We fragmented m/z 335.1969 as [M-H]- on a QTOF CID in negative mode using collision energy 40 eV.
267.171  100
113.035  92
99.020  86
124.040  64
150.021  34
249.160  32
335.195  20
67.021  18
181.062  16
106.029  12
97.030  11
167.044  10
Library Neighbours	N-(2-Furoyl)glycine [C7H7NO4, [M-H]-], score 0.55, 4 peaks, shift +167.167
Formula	C18H28N2O4
Precursor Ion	C18H27N2O4-
Fragments	267.171 C14H23N2O3-; 249.160 C14H21N2O2-; 181.062 C8H9N2O3-; 150.021 C7H4NO3-; 124.040 C6H6NO2-; 113.035 C4H5N2O2-; 106.029 C6H4NO-; 99.020 C3H3N2O2-
Smiles	CC(C)(C)C1CCC(O)(CNC(=O)CNC(=O)c2ccoc2)CC1
